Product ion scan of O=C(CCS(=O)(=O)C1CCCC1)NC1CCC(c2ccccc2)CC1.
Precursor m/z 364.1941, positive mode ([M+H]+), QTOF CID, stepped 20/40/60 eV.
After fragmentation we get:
91.0548 586 C7H7+
102.9855 327 C3H3O2S+
120.9961 532 C3H5O3S+
159.1179 163 C12H15+
189.0589 407 C8H13O3S+
206.0856 337 C8H16NO3S+
230.1551 306 C15H20NO+
364.1953 999 C20H30NO3S+
